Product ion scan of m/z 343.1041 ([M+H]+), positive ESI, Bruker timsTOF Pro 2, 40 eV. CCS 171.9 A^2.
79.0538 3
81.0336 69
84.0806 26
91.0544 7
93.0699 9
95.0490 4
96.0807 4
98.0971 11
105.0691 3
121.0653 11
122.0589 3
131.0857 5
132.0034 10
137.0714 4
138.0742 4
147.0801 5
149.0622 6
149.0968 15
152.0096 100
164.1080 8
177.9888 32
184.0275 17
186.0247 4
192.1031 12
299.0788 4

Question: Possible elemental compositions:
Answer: C14H16F2N4O2S (+1.8 ppm), C13H15FN4O6 (-2.2 ppm), C11H15ClN8O3 (+3.7 ppm), C13H18N4O5S (-8.7 ppm), C14H21F3O2S2 (+9.7 ppm); 91 CHNOPSFCl formulas within 10 ppm
Question: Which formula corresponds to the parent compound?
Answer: C14H16F2N4O2S
Question: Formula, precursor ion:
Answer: C14H17F2N4O2S+
Question: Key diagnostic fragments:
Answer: 84.0806 = tetrahydropyridinium (piperidine type)
Question: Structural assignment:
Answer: CC1CCN(C(=O)Nc2nnc(C(F)F)s2)C(c2ccco2)C1
